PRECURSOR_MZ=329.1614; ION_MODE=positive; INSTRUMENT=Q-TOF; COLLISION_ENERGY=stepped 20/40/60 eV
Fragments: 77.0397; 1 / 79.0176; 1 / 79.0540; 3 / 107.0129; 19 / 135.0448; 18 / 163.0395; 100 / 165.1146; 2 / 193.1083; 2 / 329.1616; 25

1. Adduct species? [M+H]+
2. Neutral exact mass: 328.1535
3. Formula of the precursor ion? C17H21N4O3+
4. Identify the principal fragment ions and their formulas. 163.0395 C9H7O3+, 135.0448 C8H7O2+, 107.0129 C6H3O2+
5. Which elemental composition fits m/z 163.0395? C9H7O3+
6. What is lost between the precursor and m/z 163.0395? C8H14N4
7. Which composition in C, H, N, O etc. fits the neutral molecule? C17H20N4O3
8. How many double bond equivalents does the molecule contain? 10
9. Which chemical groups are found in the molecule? amide, benzene ring, piperidine
10. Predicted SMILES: Cn1cnnc1C1CCN(C(=O)c2ccc3c(c2)OCCO3)CC1
